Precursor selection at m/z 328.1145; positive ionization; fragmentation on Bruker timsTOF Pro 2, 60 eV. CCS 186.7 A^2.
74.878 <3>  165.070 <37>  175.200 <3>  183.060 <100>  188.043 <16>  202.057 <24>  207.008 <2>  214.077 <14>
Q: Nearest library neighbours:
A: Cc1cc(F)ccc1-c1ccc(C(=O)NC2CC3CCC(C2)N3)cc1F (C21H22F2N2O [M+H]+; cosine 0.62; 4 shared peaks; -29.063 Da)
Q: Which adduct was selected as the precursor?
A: [M+H-NH3]+
Q: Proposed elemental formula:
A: C19H18F2N2O2
Q: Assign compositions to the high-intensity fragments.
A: 202.057 C13H8F2+, 188.043 C12H6F2+, 183.060 C13H8F+, 165.070 C13H9+
Q: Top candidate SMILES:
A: Cc1cc(F)ccc1-c1ccc(C(=O)N2CCCC2C(N)=O)cc1F
